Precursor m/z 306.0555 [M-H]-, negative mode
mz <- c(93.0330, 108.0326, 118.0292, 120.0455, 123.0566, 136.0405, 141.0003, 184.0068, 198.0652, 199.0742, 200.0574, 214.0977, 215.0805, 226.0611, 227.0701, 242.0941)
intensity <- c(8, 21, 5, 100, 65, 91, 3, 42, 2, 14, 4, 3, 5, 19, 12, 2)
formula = C13H13N3O4S
fragments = 184.0068 C7H6NO3S-, 123.0566 C6H7N2O-, 120.0455 C7H6NO-, 108.0326 C5H4N2O-, 93.0330 C6H5O-
smiles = C(N)(=O)c1ccc(S(=O)(=O)Nc2cccn(C)c2=O)cc1
instrument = Bruker timsTOF Pro 2
collision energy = 40 eV
ccs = 171.8
